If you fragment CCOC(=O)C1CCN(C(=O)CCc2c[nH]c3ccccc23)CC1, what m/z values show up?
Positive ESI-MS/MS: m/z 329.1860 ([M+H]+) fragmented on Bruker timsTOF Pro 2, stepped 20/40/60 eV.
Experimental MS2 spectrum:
+++, over 30%: 158.1184 [C8H16NO2+] 130.0661 [C9H8N+] | ++, 5 to 30%: 329.1865 [C19H25N2O3+] 172.0766 [C11H10NO+] 112.0766 [C6H10NO+] 84.0811 [C5H10N+] | +, up to 5%: 103.0551 [C8H7+] 77.0390 [C6H5+]
Ion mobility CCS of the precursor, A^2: 182.1
